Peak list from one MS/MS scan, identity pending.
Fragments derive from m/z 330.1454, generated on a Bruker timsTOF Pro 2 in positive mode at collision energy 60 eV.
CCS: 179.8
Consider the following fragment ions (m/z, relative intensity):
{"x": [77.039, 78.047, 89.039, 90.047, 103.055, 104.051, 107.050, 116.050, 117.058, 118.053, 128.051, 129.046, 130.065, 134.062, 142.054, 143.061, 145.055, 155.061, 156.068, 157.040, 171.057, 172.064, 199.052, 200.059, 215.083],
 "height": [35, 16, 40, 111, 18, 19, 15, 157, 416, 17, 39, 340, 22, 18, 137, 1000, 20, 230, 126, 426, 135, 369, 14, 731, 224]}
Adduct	[M+H]+
Formula	C17H19N3O4
Smiles	COc1ccc(C)cc1-n1ccc(C(=O)N2CCCC2C(=O)O)n1
